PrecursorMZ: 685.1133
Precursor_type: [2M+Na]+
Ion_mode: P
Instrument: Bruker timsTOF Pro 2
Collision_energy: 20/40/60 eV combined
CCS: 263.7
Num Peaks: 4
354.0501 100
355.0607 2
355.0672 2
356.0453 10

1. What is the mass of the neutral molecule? 331.0602
2. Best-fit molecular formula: C13H12F3N3O2S
3. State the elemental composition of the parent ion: C26H24F6N6NaO4S2+
